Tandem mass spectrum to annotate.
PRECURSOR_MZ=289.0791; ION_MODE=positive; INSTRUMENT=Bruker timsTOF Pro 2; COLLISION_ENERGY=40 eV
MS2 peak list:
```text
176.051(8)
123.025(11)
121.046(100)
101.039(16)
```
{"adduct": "[M+H]+", "precursor_ion": "C15H11F2N2O2+", "fragments": "176.051 C10H7FNO+", "formula": "C15H10F2N2O2", "rdbe": "11", "groups": "benzene ring; pyridine; aryl fluoride", "smiles": "O=c1ccc(F)cn1Cc1ncc(-c2ccccc2F)o1"}
